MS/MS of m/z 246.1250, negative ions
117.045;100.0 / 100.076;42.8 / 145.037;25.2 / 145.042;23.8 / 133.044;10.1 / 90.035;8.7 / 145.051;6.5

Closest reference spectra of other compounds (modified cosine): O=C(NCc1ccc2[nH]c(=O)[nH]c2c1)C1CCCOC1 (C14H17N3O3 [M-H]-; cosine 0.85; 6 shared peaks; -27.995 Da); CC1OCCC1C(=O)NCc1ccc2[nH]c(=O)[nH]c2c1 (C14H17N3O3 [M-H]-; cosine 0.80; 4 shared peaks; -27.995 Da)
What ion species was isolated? [M-H]-
What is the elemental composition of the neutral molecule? C13H17N3O2
Which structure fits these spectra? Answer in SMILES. CC(C)(C)C(=O)NCc1ccc2[nH]c(=O)[nH]c2c1
Instrument: Bruker timsTOF Pro 2
Energy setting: 60 eV
Collision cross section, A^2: 169.1
